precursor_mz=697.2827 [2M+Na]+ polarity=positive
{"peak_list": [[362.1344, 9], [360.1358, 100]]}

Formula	C16H23N3O3S
Instrument	Bruker timsTOF Pro 2
Collision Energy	stepped 20/40/60 eV
Ccs	258.5
